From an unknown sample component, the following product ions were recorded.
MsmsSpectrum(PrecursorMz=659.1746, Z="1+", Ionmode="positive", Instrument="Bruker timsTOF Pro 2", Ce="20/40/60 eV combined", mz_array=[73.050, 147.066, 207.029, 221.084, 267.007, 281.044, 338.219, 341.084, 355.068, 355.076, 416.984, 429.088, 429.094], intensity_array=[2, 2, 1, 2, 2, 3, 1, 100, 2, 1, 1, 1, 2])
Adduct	[2M+Na]+
Formula	C15H12F2N4O2
Smiles	c1(-c2c(F)cccc2F)n[nH]cc1C(=O)NCc1cc(C)on1
